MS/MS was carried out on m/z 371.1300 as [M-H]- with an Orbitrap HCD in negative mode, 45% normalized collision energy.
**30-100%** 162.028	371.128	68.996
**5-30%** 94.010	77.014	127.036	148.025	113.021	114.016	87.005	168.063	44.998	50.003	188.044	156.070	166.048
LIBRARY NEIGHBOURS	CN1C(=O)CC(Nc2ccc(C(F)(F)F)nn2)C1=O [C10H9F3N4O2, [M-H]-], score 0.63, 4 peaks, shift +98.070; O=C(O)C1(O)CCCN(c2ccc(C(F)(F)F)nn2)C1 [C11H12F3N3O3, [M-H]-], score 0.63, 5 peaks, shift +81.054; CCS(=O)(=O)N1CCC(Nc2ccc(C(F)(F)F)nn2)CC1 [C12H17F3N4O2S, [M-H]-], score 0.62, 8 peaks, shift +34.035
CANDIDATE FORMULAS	C17H17F5N4 (-0.2 ppm), C22H25FS2 (-2.4 ppm), C18H22F2O6 (-3.1 ppm); 48 CHNOPSFCl formulas within 5 ppm
FORMULA	C17H17F5N4
FRAGMENTS	162.028 C5H3F3N3-, 77.014 C4HN2-, 68.996 CF3-
CLASS	Benzylpiperidines
SMILES	Fc1ccc(CN2CCC(Nc3ccc(C(F)(F)F)nn3)CC2)cc1F
